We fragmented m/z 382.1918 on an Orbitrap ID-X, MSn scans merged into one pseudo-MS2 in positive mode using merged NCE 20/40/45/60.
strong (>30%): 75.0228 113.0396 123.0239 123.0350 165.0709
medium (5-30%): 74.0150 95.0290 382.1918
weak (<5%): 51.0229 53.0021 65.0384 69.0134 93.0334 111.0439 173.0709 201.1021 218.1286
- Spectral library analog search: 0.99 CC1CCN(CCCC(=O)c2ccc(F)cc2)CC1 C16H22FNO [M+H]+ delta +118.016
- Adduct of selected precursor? [M+H]+
- Exact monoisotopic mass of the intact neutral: 381.1853
- Give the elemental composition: C22H24FN3O2
- Precursor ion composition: C22H25FN3O2+
- For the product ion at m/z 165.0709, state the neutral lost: C12H15N3O
- What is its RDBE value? 12
- What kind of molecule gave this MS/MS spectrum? Organic oxygen compounds > Organooxygen compounds > Carbonyl compounds
- Proposed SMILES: O=C(CCCN1CCC(n2c(=O)[nH]c3ccccc32)CC1)c1ccc(F)cc1
- Give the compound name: Benperidol
